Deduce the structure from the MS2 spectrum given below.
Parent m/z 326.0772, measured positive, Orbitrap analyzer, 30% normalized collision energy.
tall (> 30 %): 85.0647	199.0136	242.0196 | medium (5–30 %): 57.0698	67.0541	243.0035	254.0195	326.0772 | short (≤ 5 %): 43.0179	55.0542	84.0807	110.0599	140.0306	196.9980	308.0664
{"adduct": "[M+H]+", "fragments": "254.0195 C10H6F2N3OS+; 242.0196 C9H6F2N3OS+; 199.0136 C8H5F2N2S+; 85.0647 C5H9O+; 84.0807 C5H10N+; 67.0541 C5H7+; 57.0698 C4H9+; 43.0179 C2H3O+", "diagnostic_ions": "57.0698 = butyl cation", "formula": "C14H13F2N3O2S", "groups": "amide, benzene ring, aryl fluoride", "smiles": "O=C(NCC1CCCO1)c1nnc(-c2c(F)cccc2F)s1"}
